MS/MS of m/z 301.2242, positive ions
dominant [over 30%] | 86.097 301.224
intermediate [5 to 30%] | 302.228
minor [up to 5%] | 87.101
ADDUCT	[M+H]+
NEUTRAL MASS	300.2161
FORMULA	C14H28N4O3
PRECURSOR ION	C14H29N4O3+
FRAGMENTS	86.097 C5H12N+
SMILES	CCC(C(=O)N1CCOC(CN(C)CC(N)=O)C1)N(C)C
NAME	2-[({4-[2-(dimethylamino)butanoyl]morpholin-2-yl}methyl)(methyl)amino]acetamide
INSTRUMENT	Bruker timsTOF Pro 2
COLLISION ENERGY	20 eV
CCS	165.1
